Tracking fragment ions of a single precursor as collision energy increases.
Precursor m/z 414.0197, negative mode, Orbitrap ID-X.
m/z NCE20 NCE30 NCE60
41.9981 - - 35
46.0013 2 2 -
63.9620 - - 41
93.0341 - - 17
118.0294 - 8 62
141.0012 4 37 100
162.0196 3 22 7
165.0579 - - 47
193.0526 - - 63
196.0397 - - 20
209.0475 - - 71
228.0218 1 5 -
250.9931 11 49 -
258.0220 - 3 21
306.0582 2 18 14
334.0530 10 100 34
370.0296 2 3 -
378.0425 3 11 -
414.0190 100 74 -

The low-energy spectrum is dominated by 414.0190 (C20H13ClNO5S-), the high-energy spectrum by 141.0012 (C6H5O2S-).
- How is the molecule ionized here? [M-H]-
- Fragment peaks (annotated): 378.0425 C20H12NO5S-, 334.0530 C19H12NO3S-, 306.0582 C18H12NO2S-, 258.0220 C13H8NO3S-, 250.9931 C12H8ClO2S-, 162.0196 C8H4NO3-, 141.0012 C6H5O2S-, 118.0294 C7H4NO-
- Best-fit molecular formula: C20H14ClNO5S
- Compound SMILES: c1cccc(C(=O)O)c1NC(=O)c1cc(S(=O)(=O)c2ccccc2)ccc1Cl
